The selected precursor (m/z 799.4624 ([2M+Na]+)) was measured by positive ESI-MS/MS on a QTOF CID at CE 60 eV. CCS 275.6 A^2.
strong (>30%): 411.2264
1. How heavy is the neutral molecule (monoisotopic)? 388.2362
2. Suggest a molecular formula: C22H32N2O4
3. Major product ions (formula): 411.2264 C22H32N2NaO4+
4. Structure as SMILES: O=C(NC1CCC(=O)NC12CCC2)C(C)(C)c1ccc(OCC)c(OCC)c1
